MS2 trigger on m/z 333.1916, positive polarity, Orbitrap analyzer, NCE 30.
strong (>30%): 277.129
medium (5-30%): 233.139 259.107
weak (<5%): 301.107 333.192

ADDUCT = [M+H]+
FORMULA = C17H24N4O3
SMILES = CC1CC(=O)c2ncnc(N3CCN(C(=O)OC(C)(C)C)CC3)c21
